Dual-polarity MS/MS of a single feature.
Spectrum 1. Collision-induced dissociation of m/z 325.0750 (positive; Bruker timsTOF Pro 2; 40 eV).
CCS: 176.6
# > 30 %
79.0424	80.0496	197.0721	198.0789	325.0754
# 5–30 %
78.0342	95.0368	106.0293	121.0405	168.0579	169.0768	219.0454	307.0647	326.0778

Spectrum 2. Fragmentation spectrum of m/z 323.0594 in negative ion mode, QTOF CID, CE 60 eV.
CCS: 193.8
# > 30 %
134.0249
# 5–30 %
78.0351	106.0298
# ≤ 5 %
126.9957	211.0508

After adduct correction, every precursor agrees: 324.0677 from 325.0750 as [M+H]+, 324.0667 from 323.0594 as [M-H]-.
Q: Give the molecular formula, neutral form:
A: C18H13ClN2O2
Q: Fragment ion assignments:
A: from the [M+H]+ precursor, 169.0768 C11H9N2+, 106.0293 C6H4NO+, 80.0496 C5H6N+, 79.0424 C5H5N+, 78.0342 C5H4N+
Q: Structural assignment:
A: O=C(Nc1ccc(Oc2ccccc2Cl)cc1)c1cccnc1
